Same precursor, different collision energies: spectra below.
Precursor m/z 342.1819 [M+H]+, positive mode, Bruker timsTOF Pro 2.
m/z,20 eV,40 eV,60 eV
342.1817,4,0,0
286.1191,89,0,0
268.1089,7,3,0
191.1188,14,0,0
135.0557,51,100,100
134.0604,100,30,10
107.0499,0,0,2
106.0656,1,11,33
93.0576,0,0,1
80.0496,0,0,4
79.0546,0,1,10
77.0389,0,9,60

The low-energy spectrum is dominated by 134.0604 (C8H8NO+), the high-energy spectrum by 135.0557 (C7H7N2O+).
Formula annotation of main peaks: 286.1191 C15H16N3O3+, 191.1188 C11H15N2O+, 135.0557 C7H7N2O+, 134.0604 C8H8NO+, 106.0656 C7H8N+, 77.0389 C6H5+
Give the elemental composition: C19H23N3O3
SMILES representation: Cc1ccc(C(=O)O)cc1NC(=O)c1cc(C2CC2)n(C(C)(C)C)n1
